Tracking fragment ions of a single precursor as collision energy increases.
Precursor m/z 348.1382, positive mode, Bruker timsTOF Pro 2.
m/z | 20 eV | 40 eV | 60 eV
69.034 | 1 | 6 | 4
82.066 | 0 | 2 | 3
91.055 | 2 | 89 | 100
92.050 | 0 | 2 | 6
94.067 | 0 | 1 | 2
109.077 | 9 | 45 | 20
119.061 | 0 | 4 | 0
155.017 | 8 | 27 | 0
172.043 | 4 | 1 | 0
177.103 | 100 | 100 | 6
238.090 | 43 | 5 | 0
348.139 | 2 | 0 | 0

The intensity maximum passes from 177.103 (C10H13N2O+) at low energy to 91.055 (C7H7+) at high energy.
adduct	[M+H]+
fragments	238.090 C12H16NO2S+, 177.103 C10H13N2O+, 155.017 C7H7O2S+, 109.077 C6H9N2+, 91.055 C7H7+
formula	C17H21N3O3S
name	N-[1-(5-cyclopropyl-1,2,4-oxadiazol-3-yl)cyclopentyl]-4-methylbenzene-1-sulfonamide
smiles	Cc1ccc(S(=O)(=O)NC2(c3noc(C4CC4)n3)CCCC2)cc1
